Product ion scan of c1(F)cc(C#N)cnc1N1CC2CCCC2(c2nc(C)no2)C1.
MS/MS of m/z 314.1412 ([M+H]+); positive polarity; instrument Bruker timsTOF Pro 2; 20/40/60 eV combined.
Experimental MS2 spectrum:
mz[77.039]=9; mz[79.054]=9; mz[81.070]=16; mz[91.055]=8; mz[93.070]=8; mz[109.065]=6; mz[121.020]=8; mz[138.047]=5
mz[150.047]=28; mz[165.103]=11; mz[230.110]=17; mz[314.142]=100
